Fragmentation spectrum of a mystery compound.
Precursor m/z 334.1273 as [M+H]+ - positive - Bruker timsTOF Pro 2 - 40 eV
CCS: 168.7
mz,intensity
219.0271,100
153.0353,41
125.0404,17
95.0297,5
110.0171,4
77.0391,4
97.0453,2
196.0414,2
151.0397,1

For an [M+H]+ ion, the uncharged species has mass 334.1273 - 1.0073 = 333.1200 Da.
There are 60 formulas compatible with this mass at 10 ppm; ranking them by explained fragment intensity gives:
C18H20FNO2S +0.4 ppm, 100%
C10H16FN7O5 +1.0 ppm, 100%
C13H21ClFN5S +3.0 ppm, 100%
C15H18F3NO4 +3.7 ppm, 100%
C11H17F2N7OS +5.1 ppm, 100%
Coverage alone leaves C15H18F3NO4 and C10H16FN7O5 tied. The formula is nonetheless C15H18F3NO4 (+3.7 ppm, RDBE 6).
Interpreting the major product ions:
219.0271 C9H6F3O3+, loss of C6H13NO
77.0391 C6H5+, loss of C9H14F3NO4; phenyl
Fragmentation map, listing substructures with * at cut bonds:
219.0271 *C(=O)c1cc(OC)ccc1OC(F)(F)F
Final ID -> COc1ccc(OC(F)(F)F)c(C(=O)NCC2CCCOC2)c1 | C15H18F3NO4
